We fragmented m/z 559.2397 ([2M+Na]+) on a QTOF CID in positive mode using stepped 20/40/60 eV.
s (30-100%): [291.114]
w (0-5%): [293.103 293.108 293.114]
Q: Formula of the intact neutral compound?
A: C13H20N2O2S
